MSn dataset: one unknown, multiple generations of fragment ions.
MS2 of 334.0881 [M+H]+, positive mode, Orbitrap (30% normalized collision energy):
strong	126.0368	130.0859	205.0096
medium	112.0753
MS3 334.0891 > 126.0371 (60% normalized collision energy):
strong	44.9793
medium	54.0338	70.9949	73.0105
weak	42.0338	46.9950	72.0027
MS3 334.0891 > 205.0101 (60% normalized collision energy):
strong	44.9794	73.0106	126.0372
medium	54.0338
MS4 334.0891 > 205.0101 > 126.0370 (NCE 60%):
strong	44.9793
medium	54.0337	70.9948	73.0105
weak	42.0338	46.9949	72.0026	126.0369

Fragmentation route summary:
C12H20N3O4S2+ -(C6H12N2O4S)-> C6H8NS+
C12H20N3O4S2+ -(C6H11NO2)-> C6H9N2O2S2+ -(HNO2S)-> C6H8NS+
Q: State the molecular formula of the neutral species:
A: C12H19N3O4S2
Q: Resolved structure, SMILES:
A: Cc1csc(C(C)NS(=O)(=O)N2CCCC(C(=O)O)C2)n1
